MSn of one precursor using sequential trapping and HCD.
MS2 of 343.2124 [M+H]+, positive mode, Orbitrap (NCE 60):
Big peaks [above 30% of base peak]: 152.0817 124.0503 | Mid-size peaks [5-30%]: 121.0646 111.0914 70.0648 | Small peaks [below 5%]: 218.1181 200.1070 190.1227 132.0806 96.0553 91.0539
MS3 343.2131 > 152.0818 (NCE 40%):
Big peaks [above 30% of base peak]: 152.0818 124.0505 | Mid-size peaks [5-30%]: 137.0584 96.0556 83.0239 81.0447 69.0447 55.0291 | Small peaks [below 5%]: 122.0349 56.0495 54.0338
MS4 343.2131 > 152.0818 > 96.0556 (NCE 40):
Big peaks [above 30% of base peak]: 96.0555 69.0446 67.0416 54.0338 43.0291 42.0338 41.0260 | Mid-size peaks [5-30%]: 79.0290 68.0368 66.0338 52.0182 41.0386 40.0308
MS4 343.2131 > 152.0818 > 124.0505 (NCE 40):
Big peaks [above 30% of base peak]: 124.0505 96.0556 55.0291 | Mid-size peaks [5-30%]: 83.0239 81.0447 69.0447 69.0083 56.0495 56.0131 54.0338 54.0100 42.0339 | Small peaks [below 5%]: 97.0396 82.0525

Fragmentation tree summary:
C19H27N4O2+ -(C12H17NO)-> C7H10N3O+ -(C3H4O)-> C4H6N3+
C19H27N4O2+ -(C12H17NO)-> C7H10N3O+ -(C2H4)-> C5H6N3O+
- Molecular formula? C19H26N4O2
- Give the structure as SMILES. CCc1cc(NC(=O)N2CCCC2Cc2cccc(OC)c2)n(C)n1
